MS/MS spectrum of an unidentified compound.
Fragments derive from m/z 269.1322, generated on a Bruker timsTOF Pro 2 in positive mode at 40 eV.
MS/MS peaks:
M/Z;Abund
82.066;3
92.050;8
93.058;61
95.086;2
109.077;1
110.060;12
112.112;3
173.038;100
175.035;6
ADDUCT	[M+H]+
FORMULA	C13H20N2O2S
SMILES	CCC1CCCC1NS(=O)(=O)c1ccc(C)nc1
